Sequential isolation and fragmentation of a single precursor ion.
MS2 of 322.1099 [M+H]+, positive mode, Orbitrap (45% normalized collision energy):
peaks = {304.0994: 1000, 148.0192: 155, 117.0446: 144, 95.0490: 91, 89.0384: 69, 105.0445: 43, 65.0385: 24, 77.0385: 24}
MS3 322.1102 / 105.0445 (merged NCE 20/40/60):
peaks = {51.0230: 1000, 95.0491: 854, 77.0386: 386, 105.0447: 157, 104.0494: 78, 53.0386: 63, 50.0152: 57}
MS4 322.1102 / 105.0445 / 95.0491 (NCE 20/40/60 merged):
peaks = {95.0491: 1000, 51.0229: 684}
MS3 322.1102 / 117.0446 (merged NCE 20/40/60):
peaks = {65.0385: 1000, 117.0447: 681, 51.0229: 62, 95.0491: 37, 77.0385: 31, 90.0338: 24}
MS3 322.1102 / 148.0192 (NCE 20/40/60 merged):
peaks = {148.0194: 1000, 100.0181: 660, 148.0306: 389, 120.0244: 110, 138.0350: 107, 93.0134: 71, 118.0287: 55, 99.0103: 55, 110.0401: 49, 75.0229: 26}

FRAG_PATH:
C17H13FN5O+, minus C10H8FN3O gives C7H5N2+
C17H13FN5O+, minus C9H10N4 gives C8H3FNO+
Q: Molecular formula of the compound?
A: C17H12FN5O
Q: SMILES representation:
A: Cc1nc(NC(=O)c2ccc(C#N)cc2F)nn1-c1ccccc1
